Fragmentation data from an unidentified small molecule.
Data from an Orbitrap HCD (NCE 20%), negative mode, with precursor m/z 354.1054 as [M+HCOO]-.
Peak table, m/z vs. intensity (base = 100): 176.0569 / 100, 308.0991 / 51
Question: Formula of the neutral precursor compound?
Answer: C12H15N5O5
Question: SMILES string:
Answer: NC(=O)c1cn(C2OC(CO)C(O)C2O)c2ncnc(N)c12
Question: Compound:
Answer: sangivamycin
Question: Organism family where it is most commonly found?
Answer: Streptomycetaceae
